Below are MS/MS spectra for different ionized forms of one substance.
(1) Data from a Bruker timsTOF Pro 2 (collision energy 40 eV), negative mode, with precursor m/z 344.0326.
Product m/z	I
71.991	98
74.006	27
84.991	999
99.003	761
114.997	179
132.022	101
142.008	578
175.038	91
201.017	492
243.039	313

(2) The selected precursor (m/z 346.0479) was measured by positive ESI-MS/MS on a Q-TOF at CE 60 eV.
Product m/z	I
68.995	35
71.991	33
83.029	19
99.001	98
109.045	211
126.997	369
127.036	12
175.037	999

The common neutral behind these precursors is 345.0399 from 344.0326 as [M-H]-, 345.0406 from 346.0479 as [M+H]+.
- Predicted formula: C13H10F3N3O3S
- Fragmentation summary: from the [M-H]- precursor, 201.017 C9H4F3O2-; 175.038 C8H6F3O-; 142.008 C4H4N3OS-; 99.003 C3H3N2S-; 84.991 CF3O-
- Candidate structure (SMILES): NC(=O)c1csc(NC(=O)Cc2ccc(OC(F)(F)F)cc2)n1
